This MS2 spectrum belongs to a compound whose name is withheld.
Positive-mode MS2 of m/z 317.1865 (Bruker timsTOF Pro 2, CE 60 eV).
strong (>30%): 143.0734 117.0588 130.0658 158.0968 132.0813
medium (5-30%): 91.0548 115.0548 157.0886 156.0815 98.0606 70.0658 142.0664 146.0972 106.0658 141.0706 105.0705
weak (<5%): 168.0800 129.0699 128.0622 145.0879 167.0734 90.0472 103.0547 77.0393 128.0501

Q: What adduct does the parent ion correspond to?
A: [M+H]+
Q: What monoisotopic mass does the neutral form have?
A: 316.1787
Q: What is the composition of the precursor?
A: C18H25N2O3+
Q: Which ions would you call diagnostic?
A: 91.0548 = benzyl/tropylium; 70.0658 = pyrrolinium (proline/pyrrolidine immonium)
Q: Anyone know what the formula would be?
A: C18H24N2O3
Q: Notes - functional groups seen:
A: amide; lactam; benzene ring
Q: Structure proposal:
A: CCOCC(=O)N1CC(CCN2CCCC2=O)c2ccccc21
